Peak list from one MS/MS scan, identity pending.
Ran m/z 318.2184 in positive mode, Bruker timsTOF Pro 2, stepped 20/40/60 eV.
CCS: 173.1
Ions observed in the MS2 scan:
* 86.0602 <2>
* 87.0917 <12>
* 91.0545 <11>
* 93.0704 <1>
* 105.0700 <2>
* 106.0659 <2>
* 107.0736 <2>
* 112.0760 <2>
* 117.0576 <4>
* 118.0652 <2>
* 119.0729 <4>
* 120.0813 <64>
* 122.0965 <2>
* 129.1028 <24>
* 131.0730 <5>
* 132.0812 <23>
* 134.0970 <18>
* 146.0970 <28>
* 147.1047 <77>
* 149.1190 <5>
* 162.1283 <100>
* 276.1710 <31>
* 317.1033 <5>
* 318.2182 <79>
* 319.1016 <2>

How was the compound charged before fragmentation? [M+H]+. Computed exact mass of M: 317.2103. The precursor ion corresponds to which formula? C18H28N3O2+. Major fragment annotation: 276.1710 C15H22N3O2+, 162.1283 C11H16N+, 147.1047 C10H13N+, 146.0970 C10H12N+, 134.0970 C9H12N+, 132.0812 C9H10N+, 129.1028 C6H13N2O+, 120.0813 C8H10N+. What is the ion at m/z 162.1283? C11H16N+. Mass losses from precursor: C3H6 (propene) to 276.1710. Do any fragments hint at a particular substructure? 91.0545 = benzyl/tropylium. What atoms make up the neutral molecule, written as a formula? C18H27N3O2. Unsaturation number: 7. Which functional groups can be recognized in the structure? amide, aniline nitrogen, benzene ring, piperazine. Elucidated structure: CC(=O)N1CCN(C(=O)CNc2c(C)cccc2C(C)C)CC1.
